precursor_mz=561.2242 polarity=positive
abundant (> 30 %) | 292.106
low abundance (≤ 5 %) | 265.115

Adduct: [2M+Na]+. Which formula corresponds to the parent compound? C15H15N3O2. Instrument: Bruker timsTOF Pro 2. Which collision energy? 40 eV. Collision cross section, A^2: 270.6.
